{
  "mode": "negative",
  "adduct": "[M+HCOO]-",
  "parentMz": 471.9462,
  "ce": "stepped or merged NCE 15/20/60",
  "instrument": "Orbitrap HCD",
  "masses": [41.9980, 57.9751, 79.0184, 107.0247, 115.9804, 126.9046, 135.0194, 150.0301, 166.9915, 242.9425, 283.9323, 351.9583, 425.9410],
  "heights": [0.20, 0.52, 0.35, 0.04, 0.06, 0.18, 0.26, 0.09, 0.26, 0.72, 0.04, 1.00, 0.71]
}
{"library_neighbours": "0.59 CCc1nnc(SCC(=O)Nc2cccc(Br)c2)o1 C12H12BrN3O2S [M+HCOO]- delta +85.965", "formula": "C14H10IN3O3S", "precursor_ion": "C15H11IN3O5S-", "diagnostic_ions": "126.9046 = iodide, 41.9980 = cyanate", "rdbe": "11", "name": "2-{[5-(2-furyl)-1,3,4-oxadiazol-2-yl]sulfanyl}-N-(4-iodophenyl)acetamide", "smiles": "C(=O)(CSc1nnc(-c2ccco2)o1)Nc1ccc(I)cc1"}
